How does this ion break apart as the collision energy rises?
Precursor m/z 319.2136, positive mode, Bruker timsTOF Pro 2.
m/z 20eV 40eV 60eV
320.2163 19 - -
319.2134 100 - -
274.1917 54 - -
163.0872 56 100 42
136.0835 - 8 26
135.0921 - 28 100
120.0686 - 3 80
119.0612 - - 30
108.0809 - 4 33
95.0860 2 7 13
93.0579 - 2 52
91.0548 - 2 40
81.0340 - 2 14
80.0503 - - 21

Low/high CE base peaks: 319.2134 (C17H27N4O2+) / 135.0921 (C8H11N2+).
Q: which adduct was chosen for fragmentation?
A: [M+H]+
Q: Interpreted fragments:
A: 274.1917 C16H24N3O+, 163.0872 C9H11N2O+, 135.0921 C8H11N2+, 120.0686 C7H8N2+, 119.0612 C7H7N2+, 108.0809 C7H10N+, 95.0860 C7H11+, 93.0579 C6H7N+
Q: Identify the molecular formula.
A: C17H26N4O2
Q: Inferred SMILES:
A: CCc1ncnc(CC)c1C(=O)NCC1CCC(C(N)=O)CC1
